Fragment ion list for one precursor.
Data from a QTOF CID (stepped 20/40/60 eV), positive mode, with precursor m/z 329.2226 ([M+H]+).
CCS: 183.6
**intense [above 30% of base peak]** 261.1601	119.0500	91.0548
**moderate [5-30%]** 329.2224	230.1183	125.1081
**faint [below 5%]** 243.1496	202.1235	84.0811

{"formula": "C20H28N2O2", "name": "N-(1-cyclopropylethyl)-N-methyl-1-(4-methylbenzoyl)piperidine-3-carboxamide", "smiles": "Cc1ccc(C(=O)N2CCCC(C(=O)N(C)C(C)C3CC3)C2)cc1"}
